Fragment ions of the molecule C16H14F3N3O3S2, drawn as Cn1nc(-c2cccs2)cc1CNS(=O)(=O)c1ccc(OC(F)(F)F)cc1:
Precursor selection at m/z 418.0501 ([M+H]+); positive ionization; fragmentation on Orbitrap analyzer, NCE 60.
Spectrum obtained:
peak_list = [(136.0216, 0.086), (148.0215, 0.081), (165.0481, 0.397), (175.0326, 0.085), (177.0482, 1.000), (178.0435, 0.103), (189.0271, 0.183), (192.0590, 0.587)]
